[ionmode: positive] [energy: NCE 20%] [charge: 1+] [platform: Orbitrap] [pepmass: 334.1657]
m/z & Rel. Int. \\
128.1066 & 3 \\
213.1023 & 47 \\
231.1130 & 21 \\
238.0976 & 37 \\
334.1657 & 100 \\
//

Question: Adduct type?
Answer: [M+H]+
Question: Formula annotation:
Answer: C19H19N5O
Question: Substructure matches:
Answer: amide; benzene ring; pyridine; pyrazole
Question: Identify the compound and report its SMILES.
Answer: Cc1cc(C)n(Cc2cccc(C(=O)NN=Cc3cccnc3)c2)n1
